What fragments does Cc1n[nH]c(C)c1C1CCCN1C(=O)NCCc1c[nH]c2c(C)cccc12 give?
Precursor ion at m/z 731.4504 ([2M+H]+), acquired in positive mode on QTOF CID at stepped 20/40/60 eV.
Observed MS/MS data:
366.2298=100 270.1613=88 70.0654=16 201.1029=8 731.4503=2
Ion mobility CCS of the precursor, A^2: 263.4
